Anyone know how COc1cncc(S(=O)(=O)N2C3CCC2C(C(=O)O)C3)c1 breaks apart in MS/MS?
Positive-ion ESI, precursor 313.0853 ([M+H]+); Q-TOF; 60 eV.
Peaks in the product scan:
+ [0-5%]: 189.0332 [C6H9N2O3S+] 95.0728 [C6H9N+]. ++ [5-30%]: 80.0496 [C5H6N+] 68.0498 [C4H6N+] 78.0338 [C5H4N+] 79.0415 [C5H5N+] 79.0542 [C6H7+] 77.0386 [C6H5+] 94.0651 [C6H8N+]. +++ [30-100%]: 109.0525 [C6H7NO+] 108.0448 [C6H6NO+] 93.0212 [C5H3NO+].
CCS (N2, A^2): 166.6
